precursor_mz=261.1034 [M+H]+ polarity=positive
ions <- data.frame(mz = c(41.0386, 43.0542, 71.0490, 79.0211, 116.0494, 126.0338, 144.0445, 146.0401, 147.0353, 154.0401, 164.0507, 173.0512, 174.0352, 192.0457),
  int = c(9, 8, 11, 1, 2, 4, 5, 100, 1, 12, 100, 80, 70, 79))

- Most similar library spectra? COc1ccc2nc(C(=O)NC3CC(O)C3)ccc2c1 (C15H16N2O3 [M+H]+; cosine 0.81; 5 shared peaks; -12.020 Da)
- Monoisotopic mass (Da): 260.0961
- Top-ranked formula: C14H13FN2O2
- Annotated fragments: 174.0352 C10H5FNO+, 173.0512 C10H6FN2+, 146.0401 C9H5FN+
- Annotation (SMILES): O=C(NC1CCOC1)c1cc(F)cc2cccnc12
- Instrument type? Orbitrap ID-X
- Collision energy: NCE 60%
